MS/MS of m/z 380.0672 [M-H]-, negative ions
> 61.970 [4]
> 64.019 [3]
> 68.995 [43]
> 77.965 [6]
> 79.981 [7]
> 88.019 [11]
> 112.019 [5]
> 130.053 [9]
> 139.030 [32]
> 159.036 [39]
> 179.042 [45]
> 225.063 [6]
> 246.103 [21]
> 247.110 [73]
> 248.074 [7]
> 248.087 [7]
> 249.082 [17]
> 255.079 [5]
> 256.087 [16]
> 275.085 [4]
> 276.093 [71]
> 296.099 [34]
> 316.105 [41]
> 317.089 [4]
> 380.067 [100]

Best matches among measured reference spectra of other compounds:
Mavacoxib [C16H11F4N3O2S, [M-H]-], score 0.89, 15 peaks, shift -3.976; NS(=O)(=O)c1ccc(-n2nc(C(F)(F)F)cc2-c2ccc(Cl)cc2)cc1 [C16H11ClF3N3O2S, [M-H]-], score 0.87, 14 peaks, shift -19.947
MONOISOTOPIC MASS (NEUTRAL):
381.0759
Proposed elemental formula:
C17H14F3N3O2S
Fragment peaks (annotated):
225.063 C11H8F3N2-, 79.981 H2NO2S-, 77.965 NO2S-, 68.995 CF3-, 61.970 NOS-
Chemotaxonomic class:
Azoles / Pyrazoles
Substructure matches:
sulfonamide; benzene ring; pyrazole; trifluoromethyl
Which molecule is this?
celecoxib
Putative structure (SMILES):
Cc1ccc(-c2cc(C(F)(F)F)nn2-c2ccc(S(N)(=O)=O)cc2)cc1
Instrument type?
Orbitrap ID-X, MSn scans merged into one pseudo-MS2
CE:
stepped or merged NCE 20/40/45/60
